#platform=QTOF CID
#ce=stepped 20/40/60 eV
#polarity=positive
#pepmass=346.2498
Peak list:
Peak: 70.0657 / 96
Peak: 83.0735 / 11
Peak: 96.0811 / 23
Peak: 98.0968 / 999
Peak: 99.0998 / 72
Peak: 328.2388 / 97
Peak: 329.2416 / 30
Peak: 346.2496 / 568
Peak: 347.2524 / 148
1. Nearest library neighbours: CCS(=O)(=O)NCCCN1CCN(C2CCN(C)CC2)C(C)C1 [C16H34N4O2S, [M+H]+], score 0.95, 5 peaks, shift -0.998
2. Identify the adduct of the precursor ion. [M+H]+
3. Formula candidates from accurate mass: C20H31N3O2 (+2.6 ppm), C15H31F4N3O (+6.4 ppm), C15H29F2N7 (-7.9 ppm); 14 CHNOPSFCl formulas within 10 ppm
4. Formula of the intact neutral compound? C20H31N3O2
5. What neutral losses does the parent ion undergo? H2O (water) to 328.2388
6. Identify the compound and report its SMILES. C1CCCCC1OCC(=O)Nc1ccccc1NC1CCN(C)CC1
